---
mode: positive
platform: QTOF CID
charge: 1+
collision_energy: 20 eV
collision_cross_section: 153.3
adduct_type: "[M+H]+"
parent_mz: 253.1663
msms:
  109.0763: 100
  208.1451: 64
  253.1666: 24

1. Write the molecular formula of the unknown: C12H20N4O2
2. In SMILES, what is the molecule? CC1OCCN(CCc2cnn(C)c2)C1C(N)=O
